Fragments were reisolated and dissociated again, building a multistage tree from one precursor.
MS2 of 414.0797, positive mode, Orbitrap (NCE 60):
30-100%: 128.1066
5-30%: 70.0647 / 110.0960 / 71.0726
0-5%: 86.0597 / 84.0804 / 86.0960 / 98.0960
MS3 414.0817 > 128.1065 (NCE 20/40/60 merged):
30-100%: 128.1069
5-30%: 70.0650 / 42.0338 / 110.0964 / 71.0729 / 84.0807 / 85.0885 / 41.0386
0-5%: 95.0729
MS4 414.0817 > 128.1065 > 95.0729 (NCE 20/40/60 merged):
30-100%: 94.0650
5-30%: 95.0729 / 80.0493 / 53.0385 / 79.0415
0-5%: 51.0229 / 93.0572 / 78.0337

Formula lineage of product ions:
C18H22Cl2N3O2S+ -(C11H8Cl2N2OS)-> C7H14NO+ -(CH5O)-> C6H9N+
Adduct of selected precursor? [M+H]+
What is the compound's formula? C18H21Cl2N3O2S
Candidate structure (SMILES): c1c(Cl)ccc(Cc2cnc(NC(=O)CN3CC(C)OC(C)C3)s2)c1Cl
